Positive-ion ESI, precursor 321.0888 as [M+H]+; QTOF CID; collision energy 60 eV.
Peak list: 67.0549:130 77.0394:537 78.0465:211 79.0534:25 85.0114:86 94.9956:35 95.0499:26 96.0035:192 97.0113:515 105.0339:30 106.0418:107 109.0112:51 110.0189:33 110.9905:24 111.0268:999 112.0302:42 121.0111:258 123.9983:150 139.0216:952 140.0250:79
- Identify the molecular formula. C13H15F3N2O2S
- Candidate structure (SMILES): CCc1ccsc1C(=O)NC1CCN(CC(F)(F)F)C1=O
